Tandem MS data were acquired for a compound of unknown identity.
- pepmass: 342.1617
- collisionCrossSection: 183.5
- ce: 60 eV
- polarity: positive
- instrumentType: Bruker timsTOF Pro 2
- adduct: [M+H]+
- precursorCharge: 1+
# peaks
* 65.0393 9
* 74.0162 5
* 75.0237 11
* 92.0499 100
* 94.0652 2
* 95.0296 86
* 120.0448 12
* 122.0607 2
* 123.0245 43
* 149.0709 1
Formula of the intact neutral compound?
C19H20FN3O2
Key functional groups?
amide, benzene ring, pyridine, aryl fluoride
Resolved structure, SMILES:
C1CN(C(=O)c2cncc(C)c2)CCCN1C(=O)c1cccc(F)c1
